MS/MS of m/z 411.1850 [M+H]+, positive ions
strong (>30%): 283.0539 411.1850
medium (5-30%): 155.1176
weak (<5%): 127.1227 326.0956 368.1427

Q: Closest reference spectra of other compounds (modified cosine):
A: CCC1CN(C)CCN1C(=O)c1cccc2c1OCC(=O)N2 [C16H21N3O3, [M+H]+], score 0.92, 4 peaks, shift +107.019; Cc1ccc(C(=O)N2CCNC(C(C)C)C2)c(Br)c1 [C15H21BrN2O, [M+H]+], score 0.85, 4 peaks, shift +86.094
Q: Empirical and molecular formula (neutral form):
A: C22H26N4O2S
Q: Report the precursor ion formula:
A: C22H27N4O2S+
Q: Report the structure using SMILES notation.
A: CCCN1CCN(C(=O)c2ccc3c(c2)Sc2ncccc2C(=O)N3CC)CC1
Q: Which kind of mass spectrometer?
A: Orbitrap ID-X
Q: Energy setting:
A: NCE 20
